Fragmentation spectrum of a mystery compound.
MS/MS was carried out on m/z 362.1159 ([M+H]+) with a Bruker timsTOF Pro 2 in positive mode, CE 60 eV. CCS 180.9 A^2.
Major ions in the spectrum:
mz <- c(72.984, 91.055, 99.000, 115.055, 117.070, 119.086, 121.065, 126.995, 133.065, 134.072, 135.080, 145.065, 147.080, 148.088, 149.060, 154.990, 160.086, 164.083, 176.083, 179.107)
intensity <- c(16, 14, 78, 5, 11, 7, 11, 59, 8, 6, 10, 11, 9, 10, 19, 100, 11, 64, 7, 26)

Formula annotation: C19H20ClNO4. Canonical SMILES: COc1cc2c(cc1OC)CCN(C(=O)c1cc(Cl)ccc1O)CC2.
